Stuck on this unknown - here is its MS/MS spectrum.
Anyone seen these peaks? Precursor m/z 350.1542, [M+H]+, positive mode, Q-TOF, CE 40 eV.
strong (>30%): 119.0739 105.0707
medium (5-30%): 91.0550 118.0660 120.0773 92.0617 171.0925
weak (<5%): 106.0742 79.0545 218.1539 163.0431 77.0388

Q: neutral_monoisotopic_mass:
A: 349.1460
Q: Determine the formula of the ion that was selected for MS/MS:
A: C17H24N3O3S+
Q: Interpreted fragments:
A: 171.0925 C11H11N2+; 119.0739 C8H9N+; 118.0660 C8H8N+; 105.0707 C8H9+; 91.0550 C7H7+
Q: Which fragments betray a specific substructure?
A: 91.0550 = benzyl/tropylium; 77.0388 = phenyl
Q: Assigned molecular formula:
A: C17H23N3O3S
Q: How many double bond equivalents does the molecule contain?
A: 8
Q: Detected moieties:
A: sulfonamide, benzene ring, pyrazole
Q: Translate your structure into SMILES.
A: O=S(=O)(CC1CCOCC1)NCc1ccc(Cn2cccn2)cc1
